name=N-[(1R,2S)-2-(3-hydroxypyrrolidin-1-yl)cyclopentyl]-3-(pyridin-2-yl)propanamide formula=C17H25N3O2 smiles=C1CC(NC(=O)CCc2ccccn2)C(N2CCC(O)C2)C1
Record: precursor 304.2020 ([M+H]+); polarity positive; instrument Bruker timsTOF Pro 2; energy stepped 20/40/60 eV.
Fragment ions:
(134.061 100), (217.134 68), (106.066 60), (304.202 59), (133.077 16),
(93.058 9), (78.034 8), (154.123 5)
